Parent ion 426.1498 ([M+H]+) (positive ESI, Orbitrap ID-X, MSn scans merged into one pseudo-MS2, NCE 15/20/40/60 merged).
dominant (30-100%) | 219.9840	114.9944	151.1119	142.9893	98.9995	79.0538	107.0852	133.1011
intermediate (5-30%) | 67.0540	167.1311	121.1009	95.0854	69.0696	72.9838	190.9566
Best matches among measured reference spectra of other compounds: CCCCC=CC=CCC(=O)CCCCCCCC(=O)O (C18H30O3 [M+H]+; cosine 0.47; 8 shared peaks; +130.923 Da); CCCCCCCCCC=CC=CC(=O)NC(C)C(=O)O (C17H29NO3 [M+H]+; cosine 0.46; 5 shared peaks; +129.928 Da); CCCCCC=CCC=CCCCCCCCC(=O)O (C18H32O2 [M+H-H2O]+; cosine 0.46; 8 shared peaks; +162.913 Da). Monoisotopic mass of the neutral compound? 425.1428. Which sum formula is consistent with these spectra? C21H28ClNO4S. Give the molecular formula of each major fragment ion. 167.1311 C10H17NO+, 151.1119 C10H15O+, 133.1011 C10H13+, 121.1009 C9H13+, 107.0852 C8H11+, 98.9995 C5H4Cl+, 79.0538 C6H7+, 67.0540 C5H7+. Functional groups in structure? sulfonamide; benzene ring; aryl chloride. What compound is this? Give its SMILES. O=S(=O)(c1cc(Cl)ccc1OCC1CCC1)N1CC2(CCOCC2)C1C1CC1.
